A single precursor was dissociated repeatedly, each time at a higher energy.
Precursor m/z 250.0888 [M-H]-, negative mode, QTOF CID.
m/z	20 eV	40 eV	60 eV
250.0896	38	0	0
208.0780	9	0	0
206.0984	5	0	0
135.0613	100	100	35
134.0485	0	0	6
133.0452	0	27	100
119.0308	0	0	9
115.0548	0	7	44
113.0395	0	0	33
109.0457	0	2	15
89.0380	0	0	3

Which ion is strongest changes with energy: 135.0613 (C9H8F-) at the low end, 133.0452 (C9H6F-) at the high end.
FORMULA	C13H14FNO3
SMILES	CC(=O)N1CC(C(=O)O)C(c2cccc(F)c2)C1
NAME	rac-(3R,4S)-1-acetyl-4-(3-fluorophenyl)pyrrolidine-3-carboxylic acid
